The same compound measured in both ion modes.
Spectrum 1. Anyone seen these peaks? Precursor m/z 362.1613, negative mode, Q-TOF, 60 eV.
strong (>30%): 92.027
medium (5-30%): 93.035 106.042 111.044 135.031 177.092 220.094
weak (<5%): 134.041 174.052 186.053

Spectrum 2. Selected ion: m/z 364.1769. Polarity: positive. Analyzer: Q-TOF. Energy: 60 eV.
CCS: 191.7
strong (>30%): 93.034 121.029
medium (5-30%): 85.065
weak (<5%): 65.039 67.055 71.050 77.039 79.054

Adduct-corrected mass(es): 363.1686 from 362.1613 as [M-H]-; 363.1696 from 364.1769 as [M+H]+.
1. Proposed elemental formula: C19H25NO6
2. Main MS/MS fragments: from the [M-H]- precursor, 177.092 C11H13O2-; 111.044 C6H7O2-; 106.042 C7H6O-; 93.035 C6H5O-; 92.027 C6H4O-
3. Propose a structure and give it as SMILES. O=C(O)CC1(NC(=O)c2ccc(OCC3CCCO3)cc2)CCOCC1
4. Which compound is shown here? 2-(4-{4-[(oxolan-2-yl)methoxy]benzamido}oxan-4-yl)acetic acid
